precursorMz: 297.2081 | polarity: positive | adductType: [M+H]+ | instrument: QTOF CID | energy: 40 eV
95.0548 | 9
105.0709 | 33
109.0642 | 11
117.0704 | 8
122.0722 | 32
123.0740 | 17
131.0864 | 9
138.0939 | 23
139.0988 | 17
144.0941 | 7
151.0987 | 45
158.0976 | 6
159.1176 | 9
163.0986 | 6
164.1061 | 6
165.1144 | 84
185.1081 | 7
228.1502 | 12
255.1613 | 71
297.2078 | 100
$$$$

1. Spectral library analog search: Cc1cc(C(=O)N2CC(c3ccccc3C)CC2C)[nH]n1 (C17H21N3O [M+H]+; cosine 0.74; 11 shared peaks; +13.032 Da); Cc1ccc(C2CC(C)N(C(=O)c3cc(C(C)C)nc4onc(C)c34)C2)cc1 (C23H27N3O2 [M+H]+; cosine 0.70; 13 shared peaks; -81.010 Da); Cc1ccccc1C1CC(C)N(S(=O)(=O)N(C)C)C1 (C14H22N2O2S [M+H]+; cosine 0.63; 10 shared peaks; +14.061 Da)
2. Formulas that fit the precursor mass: C18H24N4 (+2.5 ppm), C17H29ClN2 (-3.7 ppm), C8H22F2N10 (+3.8 ppm); 13 CHNOPSFCl formulas within 10 ppm
3. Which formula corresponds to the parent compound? C18H24N4
4. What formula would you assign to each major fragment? 255.1613 C15H19N4+; 165.1144 C8H13N4+; 151.0987 C7H11N4+
5. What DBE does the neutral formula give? 9
6. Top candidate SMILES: c1cnc(N(C)C)nc1N1CC(c2ccc(C)cc2)CC1C
